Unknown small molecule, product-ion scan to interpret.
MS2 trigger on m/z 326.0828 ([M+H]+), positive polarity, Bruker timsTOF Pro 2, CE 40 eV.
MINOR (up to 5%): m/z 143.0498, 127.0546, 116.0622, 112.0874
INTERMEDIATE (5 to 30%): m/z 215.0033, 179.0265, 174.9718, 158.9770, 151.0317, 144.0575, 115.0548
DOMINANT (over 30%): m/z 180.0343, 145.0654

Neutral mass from [M+H]+: 326.0828 - 1.0073 = 325.0755 Da.
How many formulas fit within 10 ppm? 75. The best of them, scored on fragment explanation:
C11H12FN7O2S -0.6 ppm, 100%
C9H14F2N5O4P +1.2 ppm, 100%
C15H17Cl2N3O +2.0 ppm, 100%
Coverage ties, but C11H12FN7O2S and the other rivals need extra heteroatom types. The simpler C15H17Cl2N3O is right (+2.0 ppm; RDBE 8).
Diagnostic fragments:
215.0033 C10H9Cl2O+, loss of C5H9N3
179.0265 C10H8ClO+, loss of C5H10ClN3
174.9718 C7H5Cl2O+, loss of C8H13N3
158.9770 C7H5Cl2+, loss of C8H13N3O
151.0317 C9H8Cl+, loss of C6H10ClN3O
145.0654 C10H9O+, loss of C5H9Cl2N3
Here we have 8,9-dichloro-N-[2-(1H-pyrazol-1-yl)ethyl]-2,3,4,5-tetrahydro-1-benzoxepin-5-amine, C15H17Cl2N3O, whose SMILES is n1cccn1CCNC1CCCOc2c1ccc(Cl)c2Cl.
